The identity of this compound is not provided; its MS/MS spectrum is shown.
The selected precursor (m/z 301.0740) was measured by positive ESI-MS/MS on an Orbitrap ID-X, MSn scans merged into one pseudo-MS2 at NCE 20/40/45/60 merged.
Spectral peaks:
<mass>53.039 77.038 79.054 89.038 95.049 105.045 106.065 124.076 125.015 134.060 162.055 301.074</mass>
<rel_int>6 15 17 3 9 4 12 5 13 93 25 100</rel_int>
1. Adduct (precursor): [M+H]+
2. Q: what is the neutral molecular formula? C16H13ClN2O2
3. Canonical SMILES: Cc1ccc2oc(C(=O)NCc3ccc(Cl)cc3)cc2n1
